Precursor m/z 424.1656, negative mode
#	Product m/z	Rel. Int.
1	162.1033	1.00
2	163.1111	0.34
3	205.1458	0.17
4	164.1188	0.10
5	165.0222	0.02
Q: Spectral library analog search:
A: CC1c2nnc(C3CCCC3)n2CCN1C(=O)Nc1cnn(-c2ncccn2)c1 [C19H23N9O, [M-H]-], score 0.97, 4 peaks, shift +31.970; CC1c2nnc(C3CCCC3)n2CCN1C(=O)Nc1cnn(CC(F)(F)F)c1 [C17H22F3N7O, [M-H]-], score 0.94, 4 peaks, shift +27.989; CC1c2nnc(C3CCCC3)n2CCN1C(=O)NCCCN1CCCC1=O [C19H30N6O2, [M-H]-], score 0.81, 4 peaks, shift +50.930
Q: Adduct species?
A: [M-H]-
Q: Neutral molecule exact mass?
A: 425.1731
Q: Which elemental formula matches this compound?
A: C21H24ClN7O
Q: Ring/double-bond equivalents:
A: 13
Q: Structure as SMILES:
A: CC1c2nnc(C3CCCC3)n2CCN1C(=O)Nc1cnn(-c2ccccc2Cl)c1
Q: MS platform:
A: Bruker timsTOF Pro 2
Q: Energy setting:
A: 60 eV
Q: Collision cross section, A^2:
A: 215.6
